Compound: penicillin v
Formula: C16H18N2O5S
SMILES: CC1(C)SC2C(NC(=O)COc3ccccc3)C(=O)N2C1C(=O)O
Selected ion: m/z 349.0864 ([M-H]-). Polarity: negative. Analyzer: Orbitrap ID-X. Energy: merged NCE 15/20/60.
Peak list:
|Mass|int|ion|
|-----|-----|-----|
|41.9980|59|CNO-|
|71.9907|25|C2H2NS-|
|93.0339|924||
|114.0012|641||
|208.0427|999||
|211.0537|177|C9H11N2O2S-|
|305.0957|46|C15H17N2O3S-|
